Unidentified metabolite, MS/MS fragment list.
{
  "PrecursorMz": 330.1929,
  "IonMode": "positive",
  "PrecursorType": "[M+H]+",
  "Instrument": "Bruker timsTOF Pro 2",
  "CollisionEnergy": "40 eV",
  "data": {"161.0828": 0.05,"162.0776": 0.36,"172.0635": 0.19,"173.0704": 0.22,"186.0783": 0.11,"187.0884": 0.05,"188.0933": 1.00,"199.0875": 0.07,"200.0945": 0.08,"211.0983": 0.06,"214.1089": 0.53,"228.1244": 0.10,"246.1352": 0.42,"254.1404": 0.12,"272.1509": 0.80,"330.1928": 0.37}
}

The [M+H]+ assignment implies a neutral mass of 330.1929 - 1.0073 = 329.1856 Da.
Formula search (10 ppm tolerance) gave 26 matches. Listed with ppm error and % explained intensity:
C17H23N5O2 +1.4 ppm, 100%
C15H28N3O3P -3.7 ppm, 95%
C16H28ClN3O2 -4.2 ppm, 93%
C16H27NO6 +5.4 ppm, 84%
C14H29F2NO3S +6.1 ppm, 73%
Most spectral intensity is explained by C17H23N5O2; it sits at +1.4 ppm with RDBE 9.
Going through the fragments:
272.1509 C14H18N5O+, loss of C3H6O
246.1352 C12H16N5O+, loss of C5H8O
214.1089 C11H12N5+, loss of C6H12O2
188.0933 C9H10N5+, loss of C8H14O2
162.0776 C7H8N5+, loss of C10H16O2
It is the C17H23N5O2 compound drawn as OCC1CC(Nc2nc3cccnc3nc2NC2CC(CO)C2)C1.
